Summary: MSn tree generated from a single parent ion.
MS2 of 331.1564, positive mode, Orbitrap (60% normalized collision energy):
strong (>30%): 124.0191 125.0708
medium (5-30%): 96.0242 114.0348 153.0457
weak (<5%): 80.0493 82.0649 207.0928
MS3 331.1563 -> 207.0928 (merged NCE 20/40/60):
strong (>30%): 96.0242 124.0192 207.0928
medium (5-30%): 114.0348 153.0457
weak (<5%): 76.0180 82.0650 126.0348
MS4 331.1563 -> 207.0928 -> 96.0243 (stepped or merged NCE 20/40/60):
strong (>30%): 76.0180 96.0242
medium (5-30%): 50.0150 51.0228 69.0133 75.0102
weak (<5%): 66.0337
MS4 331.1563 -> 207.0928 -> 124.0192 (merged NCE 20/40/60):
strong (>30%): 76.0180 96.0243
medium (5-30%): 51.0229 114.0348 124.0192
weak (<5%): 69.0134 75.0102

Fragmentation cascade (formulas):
C17H20FN4O2+ -(C6H8N2O)-> C11H12FN2O+ -(C6H9NO)-> C5H3FN+
C17H20FN4O2+ -(C6H8N2O)-> C11H12FN2O+ -(C5H9N)-> C6H3FNO+
Adduct	[M+H]+
Formula	C17H19FN4O2
Smiles	CCc1cnc(OC2CCN(C(=O)c3cncc(F)c3)CC2)nc1
